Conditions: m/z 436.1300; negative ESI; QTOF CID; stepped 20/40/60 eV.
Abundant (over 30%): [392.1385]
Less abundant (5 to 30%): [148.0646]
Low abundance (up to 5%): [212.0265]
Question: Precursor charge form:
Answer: [M+HCOO]-
Question: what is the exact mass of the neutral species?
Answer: 391.1314
Question: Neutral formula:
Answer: C17H21N5O4S
Question: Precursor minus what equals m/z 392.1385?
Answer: CO2
Question: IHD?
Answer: 10
Question: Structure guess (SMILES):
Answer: CCc1noc2ncc(S(=O)(=O)N3CCOC(c4cnn(CC)c4)C3)cc12
